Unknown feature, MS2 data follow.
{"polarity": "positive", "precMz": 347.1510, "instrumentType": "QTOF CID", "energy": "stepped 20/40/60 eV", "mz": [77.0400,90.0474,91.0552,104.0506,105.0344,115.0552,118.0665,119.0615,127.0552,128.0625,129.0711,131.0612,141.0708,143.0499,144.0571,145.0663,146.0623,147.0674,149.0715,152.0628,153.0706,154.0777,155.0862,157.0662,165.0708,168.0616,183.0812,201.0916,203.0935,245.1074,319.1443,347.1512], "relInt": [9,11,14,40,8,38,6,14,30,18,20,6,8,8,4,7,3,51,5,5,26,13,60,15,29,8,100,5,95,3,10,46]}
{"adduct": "[M+H]+", "fragments": "203.0935 C10H11N4O+, 183.0812 C13H11O+, 155.0862 C12H11+, 147.0674 C7H7N4+, 115.0552 C9H7+", "formula": "C20H18N4O2", "groups": "alcohol, benzene ring", "smiles": "OC(COc1cccc2ccccc12)Cn1nnc(-c2ccccc2)n1"}
